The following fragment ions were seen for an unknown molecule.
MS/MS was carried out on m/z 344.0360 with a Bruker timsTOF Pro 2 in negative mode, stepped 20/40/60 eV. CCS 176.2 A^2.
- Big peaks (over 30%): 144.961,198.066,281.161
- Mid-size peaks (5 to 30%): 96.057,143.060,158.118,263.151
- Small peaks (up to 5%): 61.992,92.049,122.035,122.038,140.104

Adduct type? [M-H]-
Parent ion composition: C17H12Cl2N3O-
Fragment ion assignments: 198.066 C11H8N3O-, 144.961 C6H3Cl2-, 143.060 C9H7N2-
What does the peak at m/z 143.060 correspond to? C9H7N2-
Q: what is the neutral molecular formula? C17H13Cl2N3O
Functional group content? amide; benzene ring; imidazole; aryl chloride
Structural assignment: O=C(NCc1ccccc1-n1ccnc1)c1c(Cl)cccc1Cl
